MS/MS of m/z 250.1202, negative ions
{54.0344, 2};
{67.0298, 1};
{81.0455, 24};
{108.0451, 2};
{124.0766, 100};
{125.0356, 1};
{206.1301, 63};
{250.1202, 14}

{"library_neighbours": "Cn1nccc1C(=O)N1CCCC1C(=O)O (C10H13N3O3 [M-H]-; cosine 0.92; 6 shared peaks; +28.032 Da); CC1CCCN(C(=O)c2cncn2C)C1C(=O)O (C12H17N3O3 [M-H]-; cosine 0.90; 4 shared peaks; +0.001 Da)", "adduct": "[M-H]-", "neutral_mass": "251.1270", "candidate_formulas": "C12H17N3O3 (+1.9 ppm), C9H18FN3O4 (-2.6 ppm), C10H19F2N3S (+2.8 ppm); 4 CHNOPSFCl formulas within 5 ppm", "formula": "C12H17N3O3", "fragments": "206.1301 C11H16N3O-, 124.0766 C7H10NO-, 81.0455 C4H5N2-", "smiles": "CC1CCN(C(=O)c2c(C(=O)O)cnn2C)CC1", "instrument": "Orbitrap ID-X", "collision_energy": "NCE 20"}
